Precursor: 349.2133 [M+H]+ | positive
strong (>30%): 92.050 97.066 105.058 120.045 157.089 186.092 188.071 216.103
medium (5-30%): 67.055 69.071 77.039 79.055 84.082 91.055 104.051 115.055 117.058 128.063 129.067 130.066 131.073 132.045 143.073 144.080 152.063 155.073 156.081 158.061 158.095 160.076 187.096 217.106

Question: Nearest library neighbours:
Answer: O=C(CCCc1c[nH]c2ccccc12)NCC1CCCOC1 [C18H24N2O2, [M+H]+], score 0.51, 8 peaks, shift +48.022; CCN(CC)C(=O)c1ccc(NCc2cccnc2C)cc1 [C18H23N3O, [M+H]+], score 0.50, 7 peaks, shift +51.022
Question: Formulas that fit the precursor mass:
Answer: C17H33O5P (-1.5 ppm), C19H28N2O4 (+3.2 ppm), C13H29N6O3P (+6.2 ppm), C16H29F5O2 (-7.9 ppm); 30 CHNOPSFCl formulas within 10 ppm
Question: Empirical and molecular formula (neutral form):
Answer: C19H28N2O4
Question: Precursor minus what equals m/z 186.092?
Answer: C7H17NO3
Question: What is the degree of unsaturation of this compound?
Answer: 7
Question: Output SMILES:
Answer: COC1(CNc2ccc(C(=O)N3CCC(O)CC3)cc2)CCOCC1
Question: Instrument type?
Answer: Bruker timsTOF Pro 2
Question: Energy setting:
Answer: 60 eV
Question: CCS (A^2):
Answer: 195.8
